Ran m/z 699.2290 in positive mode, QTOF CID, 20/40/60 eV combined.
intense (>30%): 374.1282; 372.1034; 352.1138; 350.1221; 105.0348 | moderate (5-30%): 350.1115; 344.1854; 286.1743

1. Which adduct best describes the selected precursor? [2M+H]+
2. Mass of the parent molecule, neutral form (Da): 349.1096
3. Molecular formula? C16H19N3O4S
4. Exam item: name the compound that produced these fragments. 1-benzoyl-N-[(3-ethyl-1,2-oxazol-5-yl)methyl]azetidine-3-sulfonamide
5. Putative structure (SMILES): CCc1cc(CNS(=O)(=O)C2CN(C(=O)c3ccccc3)C2)on1
